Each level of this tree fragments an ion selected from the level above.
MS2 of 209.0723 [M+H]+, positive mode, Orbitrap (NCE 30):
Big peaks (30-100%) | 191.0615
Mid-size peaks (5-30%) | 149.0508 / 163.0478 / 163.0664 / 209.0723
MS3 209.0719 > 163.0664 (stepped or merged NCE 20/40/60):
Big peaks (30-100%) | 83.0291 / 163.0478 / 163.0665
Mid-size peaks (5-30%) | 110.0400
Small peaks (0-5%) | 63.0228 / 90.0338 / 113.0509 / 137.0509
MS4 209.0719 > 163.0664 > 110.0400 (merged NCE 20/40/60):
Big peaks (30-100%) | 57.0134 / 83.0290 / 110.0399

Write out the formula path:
C10H10FN2O2+ -(CH2O2)-> C9H8FN2+ -(C3H3N)-> C6H5FN+
- Molecular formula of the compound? C10H9FN2O2
- Candidate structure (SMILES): O=C(O)CCc1nc2c(F)cccc2[nH]1
